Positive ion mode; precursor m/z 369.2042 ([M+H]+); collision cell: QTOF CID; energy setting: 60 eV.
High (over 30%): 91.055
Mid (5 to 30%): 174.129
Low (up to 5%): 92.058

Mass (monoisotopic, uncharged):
368.1961
Molecular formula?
C19H24N6O2
Fragment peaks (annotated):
174.129 C12H16N+, 91.055 C7H7+
Key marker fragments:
91.055 = benzyl/tropylium
What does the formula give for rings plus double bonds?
11
Detected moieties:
amide, tertiary amine, benzene ring, piperidine
What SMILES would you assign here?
NC(=O)c1cn(C2CN(C(=O)C3CCCCN3Cc3ccccc3)C2)nn1
